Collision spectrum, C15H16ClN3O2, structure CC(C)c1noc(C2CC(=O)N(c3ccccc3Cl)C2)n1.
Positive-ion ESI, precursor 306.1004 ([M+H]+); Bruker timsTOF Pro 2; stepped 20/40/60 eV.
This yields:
77.039:12[C6H5+] 104.050:2[C7H6N+] 111.000:11[C6H4Cl+] 125.035:5[C5H5N2O2+] 130.065:21[C9H8N+] 138.011:20[C7H5ClN+] 140.026:100[C7H7ClN+] 159.068:2 166.042:9[C9H9ClN+] 167.082:3[C8H11N2O2+] 194.037:57[C10H9ClNO+] 222.032:7 306.101:35[C15H17ClN3O2+]
CCS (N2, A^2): 170.9
